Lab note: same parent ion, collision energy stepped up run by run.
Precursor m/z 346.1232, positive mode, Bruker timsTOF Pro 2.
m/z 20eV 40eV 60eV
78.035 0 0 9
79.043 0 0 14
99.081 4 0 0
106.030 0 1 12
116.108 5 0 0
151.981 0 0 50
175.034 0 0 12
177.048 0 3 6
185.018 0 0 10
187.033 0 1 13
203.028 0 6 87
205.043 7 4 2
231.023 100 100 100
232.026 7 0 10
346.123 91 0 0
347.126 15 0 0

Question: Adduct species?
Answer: [M+H]+
Question: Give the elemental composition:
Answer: C17H19N3O3S
Question: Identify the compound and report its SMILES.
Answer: O=C(Nc1ccsc1C(=O)NC1CCCOCC1)c1ccncc1
